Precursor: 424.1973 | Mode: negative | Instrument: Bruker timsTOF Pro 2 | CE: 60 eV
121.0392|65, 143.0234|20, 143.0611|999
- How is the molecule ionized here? [M+HCOO]-
- Exact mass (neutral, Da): 379.2008
- Formula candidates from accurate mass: C15H30ClN5O4 (+1.2 ppm), C21H30FNO2S (+2.6 ppm), C21H25N5O2 (-4.6 ppm), C15H29N3O8 (+9.6 ppm); 46 CHNOPSFCl formulas within 10 ppm
- Which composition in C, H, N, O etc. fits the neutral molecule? C21H25N5O2
- Key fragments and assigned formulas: 143.0611 C9H7N2-; 121.0392 C6H5N2O-
- Elucidated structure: Cn1cncc1CC(=O)NC1CC(Cn2ccnc2-c2ccccc2)CC1O
